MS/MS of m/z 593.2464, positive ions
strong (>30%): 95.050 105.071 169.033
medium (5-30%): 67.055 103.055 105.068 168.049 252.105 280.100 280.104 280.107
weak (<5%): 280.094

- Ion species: [2M+H]+
- Monoisotopic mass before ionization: 296.1195
- Based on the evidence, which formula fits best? C14H20N2O3S
- Fragment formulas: 280.100 C14H18NO3S+; 252.105 C13H18NO2S+; 169.033 C8H9O2S+; 105.071 C8H9+; 103.055 C8H7+; 95.050 C6H7O+; 67.055 C5H7+
- Structural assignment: CCc1ccc(S(=O)(=O)NC2CCCC2C(N)=O)cc1
- Exam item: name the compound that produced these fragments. 2-(4-ethylbenzenesulfonamido)cyclopentane-1-carboxamide
- Which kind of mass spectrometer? Bruker timsTOF Pro 2
- Which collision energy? 60 eV
- Collision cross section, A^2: 235.9
